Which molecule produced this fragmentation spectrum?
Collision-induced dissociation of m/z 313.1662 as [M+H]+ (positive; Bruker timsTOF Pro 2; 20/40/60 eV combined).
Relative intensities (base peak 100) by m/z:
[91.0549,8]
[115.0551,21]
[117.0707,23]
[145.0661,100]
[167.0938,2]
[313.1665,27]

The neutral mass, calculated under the [M+H]+ assumption, is 313.1662 - 1.0073 = 312.1589 Da.
Of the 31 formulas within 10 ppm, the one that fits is C17H20N4O2 (+1.0 ppm, RDBE 10).
Product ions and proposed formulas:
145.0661 C10H9O+, loss of C7H12N4O
117.0707 C9H9+, loss of C8H12N4O2
115.0551 C9H7+, loss of C8H14N4O2
91.0549 C7H7+, loss of C10H14N4O2; benzyl/tropylium
Fragment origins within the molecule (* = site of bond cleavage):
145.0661 *C(=O)c1ccc2c(c1)CCC2
117.0707 *c1ccc2c(c1)CCC2
115.0551 *c1ccc2c(c1)CCC2
Our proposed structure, COC1CC(c2ncn[nH]2)N(C(=O)c2ccc3c(c2)CCC3)C1, matches the formula C17H20N4O2.
